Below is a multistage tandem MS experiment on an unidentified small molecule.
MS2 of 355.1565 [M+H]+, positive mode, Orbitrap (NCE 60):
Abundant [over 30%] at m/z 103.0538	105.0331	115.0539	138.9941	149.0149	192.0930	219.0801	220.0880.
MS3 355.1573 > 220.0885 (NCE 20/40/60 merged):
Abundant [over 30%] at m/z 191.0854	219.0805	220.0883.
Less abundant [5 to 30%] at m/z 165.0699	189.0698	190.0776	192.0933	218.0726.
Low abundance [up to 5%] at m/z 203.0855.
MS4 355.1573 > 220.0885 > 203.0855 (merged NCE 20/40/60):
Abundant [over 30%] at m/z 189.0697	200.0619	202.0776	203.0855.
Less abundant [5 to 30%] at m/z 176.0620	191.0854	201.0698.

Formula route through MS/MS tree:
C21H24ClN2O+ -(C8H9NO)-> C13H15ClN+
{"formula": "C21H23ClN2O", "smiles": "CN1CCN(C2=C(c3ccccc3)CCOc3cc(Cl)ccc32)CC1", "name": "1-(8-chloro-4-phenyl-2,3-dihydro-1-benzoxepin-5-yl)-4-methylpiperazine"}
